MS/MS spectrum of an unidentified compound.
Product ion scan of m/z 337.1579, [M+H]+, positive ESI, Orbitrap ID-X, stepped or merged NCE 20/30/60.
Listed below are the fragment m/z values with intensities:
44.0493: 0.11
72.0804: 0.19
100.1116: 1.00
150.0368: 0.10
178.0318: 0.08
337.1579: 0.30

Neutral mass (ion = [M+H]+): 337.1579 - 1.0073 = 336.1506 Da.
There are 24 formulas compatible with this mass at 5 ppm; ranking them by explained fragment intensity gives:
C17H24N2O3S -0.4 ppm, 100%
C11H25N6O2PS +2.7 ppm, 94%
C10H21FN8O2S +4.2 ppm, 94%
C11H23F3N2O6 -0.6 ppm, 93%
C17H24N2O3S is favoured by the fragmentation data (-0.4 ppm; RDBE 7).
Can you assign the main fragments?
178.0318 C9H8NOS+, loss of C8H17NO2
150.0368 C8H8NS+, loss of C9H17NO3
100.1116 C6H14N+, loss of C11H11NO3S
72.0804 C4H10N+, loss of C13H15NO3S
44.0493 C2H6N+, loss of C15H19NO3S
Fragment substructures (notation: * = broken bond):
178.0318 *C1(C)Sc2ccccc2NC1=O
100.1116 *CCN(CC)CC
72.0804 *N(CC)CC
The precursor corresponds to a C17H24N2O3S species with structure CCN(CC)CCOC(=O)CC1(C)Sc2ccccc2NC1=O.
